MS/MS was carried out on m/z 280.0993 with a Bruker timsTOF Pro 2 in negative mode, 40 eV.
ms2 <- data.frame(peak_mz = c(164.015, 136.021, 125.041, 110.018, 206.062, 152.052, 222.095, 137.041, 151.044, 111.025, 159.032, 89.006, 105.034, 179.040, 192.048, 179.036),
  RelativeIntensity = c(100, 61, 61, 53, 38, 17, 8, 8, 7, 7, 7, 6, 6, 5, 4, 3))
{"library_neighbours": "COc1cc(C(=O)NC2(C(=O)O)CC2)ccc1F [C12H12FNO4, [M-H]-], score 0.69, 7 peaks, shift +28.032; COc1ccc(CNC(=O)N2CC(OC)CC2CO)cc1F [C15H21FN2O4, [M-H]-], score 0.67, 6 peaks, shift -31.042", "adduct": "[M-H]-", "formula": "C14H16FNO4", "precursor_ion": "C14H15FNO4-", "rdbe": "7", "smiles": "c1(F)cc(C(C)N2CC(C(=O)O)CC2=O)ccc1OC", "name": "1-[1-(3-fluoro-4-methoxyphenyl)ethyl]-5-oxopyrrolidine-3-carboxylic acid"}
